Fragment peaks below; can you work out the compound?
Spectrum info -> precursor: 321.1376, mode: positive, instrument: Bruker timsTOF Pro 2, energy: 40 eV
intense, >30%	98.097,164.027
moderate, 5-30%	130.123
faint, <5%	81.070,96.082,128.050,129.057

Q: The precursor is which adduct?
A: [M+H]+
Q: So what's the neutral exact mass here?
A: 320.1292
Q: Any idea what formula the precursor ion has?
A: C17H22ClN2O2+
Q: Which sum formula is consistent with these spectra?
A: C17H21ClN2O2
Q: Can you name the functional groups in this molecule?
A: amide, methoxy, benzene ring, indole, piperidine, aryl chloride
Q: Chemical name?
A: 2-(5-chloro-1H-indol-3-yl)-1-[4-(methoxymethyl)piperidin-1-yl]ethan-1-one
Q: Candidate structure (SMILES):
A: C(C(=O)N1CCC(COC)CC1)c1c[nH]c2ccc(Cl)cc12
